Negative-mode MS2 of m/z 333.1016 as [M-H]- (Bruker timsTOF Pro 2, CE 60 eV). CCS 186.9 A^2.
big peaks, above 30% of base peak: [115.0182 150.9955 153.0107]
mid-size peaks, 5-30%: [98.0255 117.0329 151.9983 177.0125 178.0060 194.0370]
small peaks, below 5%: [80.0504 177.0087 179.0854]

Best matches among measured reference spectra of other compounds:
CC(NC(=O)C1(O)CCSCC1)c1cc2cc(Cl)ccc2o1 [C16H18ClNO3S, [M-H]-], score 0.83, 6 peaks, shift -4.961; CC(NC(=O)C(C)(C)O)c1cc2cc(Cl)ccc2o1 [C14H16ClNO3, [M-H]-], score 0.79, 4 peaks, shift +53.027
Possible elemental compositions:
C17H19ClN2O3 (+1.4 ppm), C14H19FO8 (+7.4 ppm), C11H24Cl2N2O5 (+7.9 ppm), C10H24ClN2O6P (+8.5 ppm), C10H18N6O5S (+8.8 ppm); 80 CHNOPSFCl formulas within 10 ppm
Which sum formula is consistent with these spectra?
C17H19ClN2O3
Identify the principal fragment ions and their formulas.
153.0107 C8H6ClO-, 150.9955 C8H4ClO-, 115.0182 C8H3O-
Substance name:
N-[1-(5-chloro-1-benzofuran-2-yl)ethyl]-1-ethyl-5-oxopyrrolidine-3-carboxamide
Write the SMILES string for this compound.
c12cc(Cl)ccc1oc(C(C)NC(=O)C1CC(=O)N(CC)C1)c2
